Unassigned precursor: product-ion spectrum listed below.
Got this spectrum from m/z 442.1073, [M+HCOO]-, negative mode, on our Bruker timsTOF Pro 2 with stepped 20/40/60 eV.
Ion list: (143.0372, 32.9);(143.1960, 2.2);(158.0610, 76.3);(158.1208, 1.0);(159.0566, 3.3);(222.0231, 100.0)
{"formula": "C20H19N3O4S", "smiles": "COc1ccc(S(=O)(=O)N2CCNC(=O)C2c2ccccc2)c2cccnc12"}
